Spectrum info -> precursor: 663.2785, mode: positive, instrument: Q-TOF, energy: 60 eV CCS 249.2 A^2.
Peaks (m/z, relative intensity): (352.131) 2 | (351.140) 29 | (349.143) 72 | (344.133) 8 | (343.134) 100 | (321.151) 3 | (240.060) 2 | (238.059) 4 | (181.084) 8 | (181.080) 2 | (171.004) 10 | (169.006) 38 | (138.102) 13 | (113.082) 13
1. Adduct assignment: [2M+Na]+
2. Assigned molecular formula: C16H18F2N4O
3. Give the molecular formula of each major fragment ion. 343.134 C16H18F2N4NaO+, 169.006 C9H3FNaO+, 113.082 C4H9N4+
4. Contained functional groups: amide; benzene ring; aryl fluoride
5. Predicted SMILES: Cn1cnnc1CNC(=O)C1(c2ccc(F)cc2F)CCCC1
6. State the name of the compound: 1-(2,4-difluorophenyl)-N-[(4-methyl-4H-1,2,4-triazol-3-yl)methyl]cyclopentane-1-carboxamide
